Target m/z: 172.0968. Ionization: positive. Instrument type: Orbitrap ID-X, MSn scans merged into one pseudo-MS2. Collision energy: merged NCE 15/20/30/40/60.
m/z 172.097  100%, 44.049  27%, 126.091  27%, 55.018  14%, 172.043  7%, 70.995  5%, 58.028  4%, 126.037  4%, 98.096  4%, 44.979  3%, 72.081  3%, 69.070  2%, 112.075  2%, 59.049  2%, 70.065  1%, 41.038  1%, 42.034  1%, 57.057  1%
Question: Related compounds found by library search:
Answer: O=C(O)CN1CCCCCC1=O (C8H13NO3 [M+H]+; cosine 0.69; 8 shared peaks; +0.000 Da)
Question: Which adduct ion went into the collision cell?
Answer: [M+H]+
Question: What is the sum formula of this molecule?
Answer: C8H13NO3
Question: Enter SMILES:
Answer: CN1CC(C)(C(=O)O)CCC1=O
